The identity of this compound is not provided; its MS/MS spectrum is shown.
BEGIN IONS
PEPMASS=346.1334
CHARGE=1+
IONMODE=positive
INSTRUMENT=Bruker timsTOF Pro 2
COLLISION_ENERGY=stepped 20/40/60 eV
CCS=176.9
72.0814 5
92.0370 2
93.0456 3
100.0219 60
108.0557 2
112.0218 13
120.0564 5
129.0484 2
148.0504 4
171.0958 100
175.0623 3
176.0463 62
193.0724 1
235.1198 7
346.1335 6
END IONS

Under [M+H]+, neutral M equals 346.1334 - 1.0073 = 345.1261 Da.
Candidates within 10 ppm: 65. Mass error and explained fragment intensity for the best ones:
C16H19N5O2S +0.5 ppm, 100%
C11H22F3N5S2 -2.2 ppm, 96%
C13H20FN5O3S -2.8 ppm, 100%
C11H20ClN9S +3.0 ppm, 100%
C14H24N3O3PS -4.3 ppm, 100%
While C16H19N5O2S and C11H20ClN9S explain an equal share of the peaks, the assignment goes to C16H19N5O2S (+0.5 ppm, RDBE 10).
Annotated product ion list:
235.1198 C11H15N4O2+, loss of C5H5NS
176.0463 C8H6N3O2+, loss of C8H14N2S
171.0958 C8H15N2S+, loss of C8H5N3O2
148.0504 C7H6N3O+, loss of C9H14N2OS
120.0564 C6H6N3+, loss of C10H14N2O2S
112.0218 C5H6NS+, loss of C11H14N4O2
100.0219 C4H6NS+, loss of C12H14N4O2
72.0814 C4H10N+, loss of C12H10N4O2S
Parts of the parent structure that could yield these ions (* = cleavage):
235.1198 *N(C(=O)c1cnc2c(cnn2C)c1O)C(C)C
176.0463 *C(=O)c1cnc2c(cnn2C)c1O
171.0958 *N(CCc1nccs1)C(C)C
148.0504 *c1cnc2c(cnn2C)c1O
This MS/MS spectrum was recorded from CC(C)N(CCc1nccs1)C(=O)c1cnc2c(cnn2C)c1O, which has the formula C16H19N5O2S.
